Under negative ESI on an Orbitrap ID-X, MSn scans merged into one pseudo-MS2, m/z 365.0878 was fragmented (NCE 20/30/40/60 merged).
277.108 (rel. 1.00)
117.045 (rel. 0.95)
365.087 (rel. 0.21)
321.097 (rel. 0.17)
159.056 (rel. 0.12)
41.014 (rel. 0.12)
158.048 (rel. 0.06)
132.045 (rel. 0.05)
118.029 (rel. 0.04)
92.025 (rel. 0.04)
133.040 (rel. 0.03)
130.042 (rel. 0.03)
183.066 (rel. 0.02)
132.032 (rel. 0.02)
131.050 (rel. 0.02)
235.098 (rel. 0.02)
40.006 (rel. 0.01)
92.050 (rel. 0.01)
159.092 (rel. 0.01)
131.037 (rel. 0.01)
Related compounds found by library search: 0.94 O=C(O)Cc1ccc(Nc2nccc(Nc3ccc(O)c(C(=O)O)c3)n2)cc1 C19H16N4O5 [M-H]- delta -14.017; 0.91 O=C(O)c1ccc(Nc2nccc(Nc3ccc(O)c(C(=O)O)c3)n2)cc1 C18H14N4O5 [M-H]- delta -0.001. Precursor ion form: [M-H]-. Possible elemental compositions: C12H15N8O4P (-0.8 ppm), C14H18F3N2O4P (-1.5 ppm), C18H14N4O5 (-3.7 ppm); 72 CHNOPSFCl formulas within 5 ppm. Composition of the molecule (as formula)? C18H14N4O5. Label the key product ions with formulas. 321.097 C17H13N4O3-, 277.108 C16H13N4O-, 118.029 C7H4NO-, 92.025 C4H2N3-. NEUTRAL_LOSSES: CO2 (carbon dioxide) to 321.097. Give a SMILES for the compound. O=C(O)c1cccc(Nc2nccc(Nc3ccc(O)c(C(=O)O)c3)n2)c1.
